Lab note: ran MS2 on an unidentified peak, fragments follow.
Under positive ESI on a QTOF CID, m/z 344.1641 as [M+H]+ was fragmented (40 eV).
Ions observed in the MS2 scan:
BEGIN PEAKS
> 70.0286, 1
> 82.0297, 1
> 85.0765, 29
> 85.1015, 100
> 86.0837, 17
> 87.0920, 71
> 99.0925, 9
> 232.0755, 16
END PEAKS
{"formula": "C15H25N3O4S", "groups": "amide; sulfonamide; piperazine", "smiles": "CC(C)C(C)(C)C(=O)N1CCN(S(=O)(=O)Cc2ccon2)CC1"}
